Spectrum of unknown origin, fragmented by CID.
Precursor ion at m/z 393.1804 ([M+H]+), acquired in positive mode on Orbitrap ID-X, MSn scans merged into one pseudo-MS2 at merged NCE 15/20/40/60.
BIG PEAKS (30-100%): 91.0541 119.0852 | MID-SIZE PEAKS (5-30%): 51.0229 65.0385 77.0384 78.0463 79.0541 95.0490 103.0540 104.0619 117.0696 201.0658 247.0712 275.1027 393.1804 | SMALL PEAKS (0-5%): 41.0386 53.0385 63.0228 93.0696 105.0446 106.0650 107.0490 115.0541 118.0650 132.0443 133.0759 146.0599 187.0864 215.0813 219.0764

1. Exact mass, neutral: 392.1736
2. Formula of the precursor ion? C23H25N2O4+
3. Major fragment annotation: 275.1027 C14H15N2O4+, 119.0852 C9H11+, 91.0541 C7H7+
4. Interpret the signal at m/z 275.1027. C14H15N2O4+
5. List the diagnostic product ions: 91.0541 = benzyl/tropylium; 77.0384 = phenyl
6. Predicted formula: C23H24N2O4
7. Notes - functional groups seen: ester, benzene ring
8. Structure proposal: c1(C)ccc(C)cc1COc1cc(=O)n(-c2ccccc2C)nc1C(=O)OCC
